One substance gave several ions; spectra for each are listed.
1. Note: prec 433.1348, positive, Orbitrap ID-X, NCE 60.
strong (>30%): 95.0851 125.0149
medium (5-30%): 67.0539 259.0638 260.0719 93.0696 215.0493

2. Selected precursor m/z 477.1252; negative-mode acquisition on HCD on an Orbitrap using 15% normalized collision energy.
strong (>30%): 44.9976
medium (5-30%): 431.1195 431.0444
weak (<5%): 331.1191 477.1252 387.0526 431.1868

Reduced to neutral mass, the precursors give 432.1275 from 433.1348 as [M+H]+; 432.1270 from 477.1252 as [M+HCOO]-.
Question: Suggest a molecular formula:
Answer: C22H25ClN2O3S
Question: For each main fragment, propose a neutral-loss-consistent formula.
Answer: from the [M+H]+ precursor, 259.0638 C14H12ClN2O+; 125.0149 C7H6Cl+; 95.0851 C7H11+; 93.0696 C7H9+; 67.0539 C5H7+
Question: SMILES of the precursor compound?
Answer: CS(=O)(=O)N(Cc1ccccc1Cl)c1ccc(C(=O)NC2CC3CCC2C3)cc1
